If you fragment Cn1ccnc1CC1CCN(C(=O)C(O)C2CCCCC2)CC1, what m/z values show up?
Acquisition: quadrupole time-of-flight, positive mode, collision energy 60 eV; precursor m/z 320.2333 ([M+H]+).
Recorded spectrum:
- 180.150; 100 = C10H18N3+
- 163.123; 1000 = C10H15N2+
- 135.092; 137 = C8H11N2+
- 109.076; 199 = C6H9N2+
- 97.076; 145 = C5H9N2+
- 96.069; 534 = C5H8N2+
- 95.086; 167 = C7H11+
- 95.061; 380 = C5H7N2+
